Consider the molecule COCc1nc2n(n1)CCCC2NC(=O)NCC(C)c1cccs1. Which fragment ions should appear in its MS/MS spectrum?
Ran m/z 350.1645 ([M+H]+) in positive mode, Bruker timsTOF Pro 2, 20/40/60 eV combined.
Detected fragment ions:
strong at m/z 151.0983 [C7H11N4+]; 166.0979 [C8H12N3O+]; 183.1246 [C8H15N4O+]; 350.1654 [C16H24N5O2S+].
medium at m/z 97.0110 [C5H5S+]; 125.0423 [C7H9S+]; 134.0716 [C7H8N3+]; 136.0872 [C7H10N3+]; 137.0421; 177.0774 [C8H9N4O+].
weak at m/z 209.1040 [C9H13N4O2+]; 301.1128 [C15H17N4OS+].
CCS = 177.5
